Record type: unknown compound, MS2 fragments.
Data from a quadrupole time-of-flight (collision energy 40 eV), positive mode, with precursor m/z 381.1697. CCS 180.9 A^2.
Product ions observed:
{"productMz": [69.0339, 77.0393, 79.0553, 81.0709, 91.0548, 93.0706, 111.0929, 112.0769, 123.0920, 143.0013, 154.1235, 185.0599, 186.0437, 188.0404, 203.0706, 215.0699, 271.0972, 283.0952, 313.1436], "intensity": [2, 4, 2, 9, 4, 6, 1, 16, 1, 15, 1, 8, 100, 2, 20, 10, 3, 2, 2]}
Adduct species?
[M+H]+
Which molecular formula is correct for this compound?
C18H25ClN4O3
Structure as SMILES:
C(=O)(c1c(Cl)cnn1C)N1CCN(C(=O)C2CC2)C2(CCOCC2)CC1
